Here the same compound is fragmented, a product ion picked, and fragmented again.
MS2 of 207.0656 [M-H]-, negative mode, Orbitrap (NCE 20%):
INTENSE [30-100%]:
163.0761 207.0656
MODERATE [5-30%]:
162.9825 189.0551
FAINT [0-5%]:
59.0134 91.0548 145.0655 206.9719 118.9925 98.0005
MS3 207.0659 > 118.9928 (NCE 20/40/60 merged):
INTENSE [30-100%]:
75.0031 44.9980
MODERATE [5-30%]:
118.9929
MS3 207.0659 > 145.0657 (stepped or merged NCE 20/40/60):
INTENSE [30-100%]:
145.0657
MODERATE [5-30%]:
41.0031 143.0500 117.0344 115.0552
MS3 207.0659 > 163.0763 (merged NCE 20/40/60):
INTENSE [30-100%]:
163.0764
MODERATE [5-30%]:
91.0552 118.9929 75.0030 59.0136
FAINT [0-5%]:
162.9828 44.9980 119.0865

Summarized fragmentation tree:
C11H11O4- -(CH2O3)-> C10H9O-
C11H11O4- -(CO2)-> C10H11O2-
FORMULA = C11H12O4
SMILES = O=C(O)CC(Cc1ccccc1)C(=O)O
NAME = 2-benzylsuccinic acid
